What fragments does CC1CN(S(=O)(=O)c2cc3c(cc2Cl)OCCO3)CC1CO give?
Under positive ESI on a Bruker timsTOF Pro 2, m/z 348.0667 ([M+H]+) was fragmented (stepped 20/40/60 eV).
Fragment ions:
96.081 / 140 [C6H10N+]
112.979 / 231 [C5H2ClO+]
114.092 / 148 [C6H12NO+]
140.974 / 596 [C6H2ClO2+]
169.006 / 1000 [C8H6ClO2+]
185.001 / 264
232.967 / 326 [C8H6ClO4S+]
330.057 / 278 [C14H17ClNO4S+]
348.067 / 932 [C14H19ClNO5S+]
